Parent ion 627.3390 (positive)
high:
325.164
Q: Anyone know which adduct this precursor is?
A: [2M+Na]+
Q: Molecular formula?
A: C16H22N4O2
Q: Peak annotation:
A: 325.164 C16H22N4NaO2+
Q: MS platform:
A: Bruker timsTOF Pro 2
Q: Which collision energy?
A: 20 eV
Q: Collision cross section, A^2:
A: 245.4
